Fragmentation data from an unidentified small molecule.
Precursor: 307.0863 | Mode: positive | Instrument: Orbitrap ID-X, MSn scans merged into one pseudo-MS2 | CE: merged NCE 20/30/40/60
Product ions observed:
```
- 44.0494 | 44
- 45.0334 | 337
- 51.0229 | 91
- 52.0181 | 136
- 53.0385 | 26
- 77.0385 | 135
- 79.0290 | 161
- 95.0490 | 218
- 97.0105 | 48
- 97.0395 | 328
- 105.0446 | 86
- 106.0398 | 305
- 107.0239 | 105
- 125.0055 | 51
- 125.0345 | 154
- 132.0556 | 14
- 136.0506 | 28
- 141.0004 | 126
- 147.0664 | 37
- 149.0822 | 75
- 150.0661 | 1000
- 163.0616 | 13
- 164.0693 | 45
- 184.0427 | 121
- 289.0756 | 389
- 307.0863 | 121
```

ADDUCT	[M+H]+
FORMULA	C13H14N4O3S
SMILES	O=C(NCCNS(=O)(=O)c1ccccc1)c1cnccn1
